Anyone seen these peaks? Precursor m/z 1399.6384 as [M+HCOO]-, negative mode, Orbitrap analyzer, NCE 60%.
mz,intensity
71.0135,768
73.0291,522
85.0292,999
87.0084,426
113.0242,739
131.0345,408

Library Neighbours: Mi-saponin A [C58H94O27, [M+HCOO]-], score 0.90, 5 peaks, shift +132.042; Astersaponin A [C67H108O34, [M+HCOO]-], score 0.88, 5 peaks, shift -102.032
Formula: C63H102O31
Class: Terpene glycosides
Np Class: Terpenoids > Triterpenoids > Oleanane triterpenoids
Name: Mi-saponin B
Smiles: CC1OC(OC2C(O)COC(OC3C(C)OC(OC4C(OC(=O)C56CCC(C)(C)CC5C5=CCC7C8(C)CC(O)C(OC9OC(CO)C(O)C(O)C9O)C(C)(CO)C8C(O)CC7(C)C5(C)CC6)OCC(O)C4O)C(O)C3OC3OCC(O)(CO)C3O)C2O)C(O)C(O)C1O
